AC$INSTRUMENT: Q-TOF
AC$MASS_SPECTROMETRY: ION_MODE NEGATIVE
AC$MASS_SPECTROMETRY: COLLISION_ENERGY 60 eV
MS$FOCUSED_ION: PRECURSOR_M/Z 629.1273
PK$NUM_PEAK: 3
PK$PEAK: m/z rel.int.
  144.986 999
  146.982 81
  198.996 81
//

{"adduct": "[2M-H]-", "formula": "C14H15ClFNO4", "smiles": "CC(Oc1ccc(F)cc1Cl)C(=O)N1CCCC1C(=O)O"}
